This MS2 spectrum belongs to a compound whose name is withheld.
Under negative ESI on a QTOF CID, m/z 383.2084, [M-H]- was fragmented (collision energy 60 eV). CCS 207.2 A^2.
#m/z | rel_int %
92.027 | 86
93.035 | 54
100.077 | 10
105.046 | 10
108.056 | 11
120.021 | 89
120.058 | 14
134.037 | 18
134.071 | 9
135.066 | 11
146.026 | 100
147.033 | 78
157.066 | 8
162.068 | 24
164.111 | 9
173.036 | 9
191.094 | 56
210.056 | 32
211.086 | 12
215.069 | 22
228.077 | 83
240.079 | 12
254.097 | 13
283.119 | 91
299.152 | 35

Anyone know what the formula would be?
C21H28N4O3
Can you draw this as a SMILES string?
C1C(c2n[nH]cc2NC(=O)c2ccc(OC)cc2)CCCN1C(=O)CC(C)C
Assigned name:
4-methoxy-N-{3-[1-(3-methylbutanoyl)piperidin-3-yl]-1H-pyrazol-4-yl}benzamide
